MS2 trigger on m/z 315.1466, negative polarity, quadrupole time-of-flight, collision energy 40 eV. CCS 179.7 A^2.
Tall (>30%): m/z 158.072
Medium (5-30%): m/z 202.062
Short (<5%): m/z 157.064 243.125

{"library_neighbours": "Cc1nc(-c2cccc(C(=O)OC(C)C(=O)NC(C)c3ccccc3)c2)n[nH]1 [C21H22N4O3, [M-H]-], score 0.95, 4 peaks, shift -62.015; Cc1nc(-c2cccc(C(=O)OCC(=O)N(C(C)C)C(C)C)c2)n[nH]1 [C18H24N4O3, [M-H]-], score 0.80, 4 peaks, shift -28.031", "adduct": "[M-H]-", "candidate_formulas": "C16H20N4O3 (+1.1 ppm), C11H26F2N4S2 (-8.9 ppm), C13H24N4O3S (-9.6 ppm); 37 CHNOPSFCl formulas within 10 ppm", "formula": "C16H20N4O3", "fragments": "243.125 C13H15N4O-, 202.062 C10H8N3O2-, 158.072 C9H8N3-", "groups": "ester; amide; benzene ring", "smiles": "Cc1nc(-c2cccc(C(=O)OC(C)C(=O)NC(C)C)c2)n[nH]1"}
